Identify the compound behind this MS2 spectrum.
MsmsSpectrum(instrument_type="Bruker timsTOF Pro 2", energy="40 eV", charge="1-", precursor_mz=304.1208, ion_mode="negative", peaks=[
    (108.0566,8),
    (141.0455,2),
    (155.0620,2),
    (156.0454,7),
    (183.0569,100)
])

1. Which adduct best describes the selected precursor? [M-H]-
2. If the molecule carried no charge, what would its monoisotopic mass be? 305.1277
3. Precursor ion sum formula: C17H14N5O-
4. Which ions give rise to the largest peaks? 183.0569 C11H7N2O-; 156.0454 C10H6NO-; 108.0566 C5H6N3-
5. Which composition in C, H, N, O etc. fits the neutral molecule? C17H15N5O
6. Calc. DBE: 13
7. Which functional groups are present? lactam; nitrile; benzene ring; pyrrolidine; pyrimidine
8. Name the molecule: 1'-(4-methylpyrimidin-2-yl)-2-oxo-1,2-dihydrospiro[indole-3,3'-pyrrolidine]-4'-carbonitrile
9. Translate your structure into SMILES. Cc1ccnc(N2CC(C#N)C3(C2)C(=O)Nc2ccccc23)n1
